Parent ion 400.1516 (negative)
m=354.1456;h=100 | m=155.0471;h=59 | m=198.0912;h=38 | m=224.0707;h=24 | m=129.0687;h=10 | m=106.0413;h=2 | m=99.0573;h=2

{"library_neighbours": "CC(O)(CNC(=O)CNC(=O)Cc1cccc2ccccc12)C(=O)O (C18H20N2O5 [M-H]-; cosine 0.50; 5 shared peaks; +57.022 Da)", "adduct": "[M+HCOO]-", "formula": "C19H21N3O4", "neutral_losses": "CH2O2 (formic acid from the adduct) to 354.1456", "groups": "amide, benzene ring, pyridine, morpholine", "smiles": "NC(=O)C1COCCN1C(=O)Cc1cccc(OCc2cccnc2)c1", "instrument": "Bruker timsTOF Pro 2", "collision_energy": "20 eV", "ccs": "190.7"}
